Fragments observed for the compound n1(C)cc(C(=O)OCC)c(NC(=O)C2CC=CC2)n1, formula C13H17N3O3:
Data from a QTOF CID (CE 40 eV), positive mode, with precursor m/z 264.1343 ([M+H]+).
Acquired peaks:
{67.055=2 C5H7+;93.035=2 C6H5O+;124.051=100 C5H6N3O+;126.067=2 C5H8N3O+;142.062=13 C5H8N3O2+;150.031=7 C6H4N3O2+;152.046=2 C6H6N3O2+;170.093=7 C7H12N3O2+;172.088=2 C10H10N3+}
